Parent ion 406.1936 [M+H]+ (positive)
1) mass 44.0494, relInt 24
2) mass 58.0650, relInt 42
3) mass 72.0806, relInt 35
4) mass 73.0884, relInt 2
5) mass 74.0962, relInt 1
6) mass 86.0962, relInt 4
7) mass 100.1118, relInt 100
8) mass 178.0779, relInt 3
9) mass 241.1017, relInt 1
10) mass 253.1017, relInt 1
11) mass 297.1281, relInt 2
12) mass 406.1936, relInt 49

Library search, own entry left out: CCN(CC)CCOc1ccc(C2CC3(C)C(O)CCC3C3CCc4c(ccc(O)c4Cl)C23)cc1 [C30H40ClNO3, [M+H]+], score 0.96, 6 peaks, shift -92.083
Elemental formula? C26H28ClNO
Annotation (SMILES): CCN(CC)CCOc1ccc(C(=C(Cl)c2ccccc2)c2ccccc2)cc1
Compound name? Enclomiphene
MS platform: Orbitrap ID-X
Collision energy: stepped or merged NCE 20/45/60
